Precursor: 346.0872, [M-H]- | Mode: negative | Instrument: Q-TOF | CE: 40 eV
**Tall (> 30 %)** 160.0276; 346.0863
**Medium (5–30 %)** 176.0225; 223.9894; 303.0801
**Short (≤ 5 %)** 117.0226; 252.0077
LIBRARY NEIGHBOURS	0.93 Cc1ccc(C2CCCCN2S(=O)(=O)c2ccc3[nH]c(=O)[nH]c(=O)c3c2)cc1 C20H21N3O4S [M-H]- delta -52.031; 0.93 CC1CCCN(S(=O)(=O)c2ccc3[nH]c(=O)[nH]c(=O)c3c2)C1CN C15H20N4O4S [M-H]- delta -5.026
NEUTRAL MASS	347.0940
FORMULA	C16H17N3O4S
RDBE	10
SMILES	O=c1[nH]c(=O)c2cc(S(=O)(=O)N3CC4C5CCC(C5)C43)ccc2[nH]1
